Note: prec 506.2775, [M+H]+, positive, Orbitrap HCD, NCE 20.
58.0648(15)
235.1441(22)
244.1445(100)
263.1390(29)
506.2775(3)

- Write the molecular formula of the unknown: C28H35N5O4
- Unsaturation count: 14
- What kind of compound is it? Organic acids and derivatives > Carboxylic acids and derivatives > Amino acids, peptides, and analogues
- Give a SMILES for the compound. C(=O)(NC(COCc1ccccc1)C(=O)N1CCC2=NN(C)C(=O)C2(Cc2ccccc2)C1)C(C)(C)N
- Which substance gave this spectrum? Capromorelin
